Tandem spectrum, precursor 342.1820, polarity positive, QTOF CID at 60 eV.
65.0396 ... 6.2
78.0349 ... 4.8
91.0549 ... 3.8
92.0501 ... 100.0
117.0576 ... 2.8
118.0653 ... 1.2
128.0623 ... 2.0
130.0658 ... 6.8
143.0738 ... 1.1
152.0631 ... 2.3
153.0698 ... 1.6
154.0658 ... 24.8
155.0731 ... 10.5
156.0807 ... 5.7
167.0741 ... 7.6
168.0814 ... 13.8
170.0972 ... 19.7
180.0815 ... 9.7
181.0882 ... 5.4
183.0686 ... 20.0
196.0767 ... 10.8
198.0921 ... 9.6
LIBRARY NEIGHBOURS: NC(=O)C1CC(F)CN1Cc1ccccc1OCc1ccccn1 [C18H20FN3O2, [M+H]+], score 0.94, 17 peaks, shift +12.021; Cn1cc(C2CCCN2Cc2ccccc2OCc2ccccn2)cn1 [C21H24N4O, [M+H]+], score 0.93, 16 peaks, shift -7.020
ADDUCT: [M+H]+
FORMULA: C19H23N3O3
SMILES: COC1CC(C(N)=O)N(Cc2ccccc2OCc2ccccn2)C1
